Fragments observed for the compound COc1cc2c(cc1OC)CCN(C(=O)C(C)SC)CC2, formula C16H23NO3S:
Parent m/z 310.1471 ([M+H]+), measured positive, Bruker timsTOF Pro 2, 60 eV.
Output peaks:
S (over 30%): 164.084 [C10H12O2+], 75.026 [C3H7S+], 149.060 [C9H9O2+], 121.065 [C8H9O+], 91.054 [C7H7+], 160.079 [C7H14NOS+]
M (5 to 30%): 117.070 [C9H9+], 135.080 [C9H11O+], 179.107 [C11H15O2+], 145.064 [C10H9O+], 147.080 [C10H11O+], 133.065 [C9H9O+], 115.054 [C9H7+], 131.050 [C9H7O+], 148.088 [C10H12O+], 105.069 [C8H9+]
